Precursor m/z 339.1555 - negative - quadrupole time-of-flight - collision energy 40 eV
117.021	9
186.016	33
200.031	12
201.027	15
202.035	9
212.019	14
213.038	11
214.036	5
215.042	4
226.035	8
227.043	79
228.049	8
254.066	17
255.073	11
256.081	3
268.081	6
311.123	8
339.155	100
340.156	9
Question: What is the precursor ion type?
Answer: [M-H]-
Question: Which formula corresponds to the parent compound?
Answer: C15H19F3N6
Question: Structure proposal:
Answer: N1(CC2CCCN2c2nc(C(F)(F)F)nc3[nH]cnc23)CCCC1
Question: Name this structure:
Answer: 6-{2-[(pyrrolidin-1-yl)methyl]pyrrolidin-1-yl}-2-(trifluoromethyl)-9H-purine
